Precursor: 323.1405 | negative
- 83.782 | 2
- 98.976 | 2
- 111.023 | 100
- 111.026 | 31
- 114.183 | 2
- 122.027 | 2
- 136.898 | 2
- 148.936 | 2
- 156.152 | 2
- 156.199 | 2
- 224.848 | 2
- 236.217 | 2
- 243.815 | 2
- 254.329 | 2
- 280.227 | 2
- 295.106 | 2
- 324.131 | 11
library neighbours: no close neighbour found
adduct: [M-H]-
formula: C16H21FN2O4
fragments: 111.026 C6H4FO-
smiles: CC(=O)N1CCCC(O)(C(=O)NCCOc2cccc(F)c2)C1
instrument: Bruker timsTOF Pro 2
collision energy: 20/40/60 eV combined
ccs: 188.3
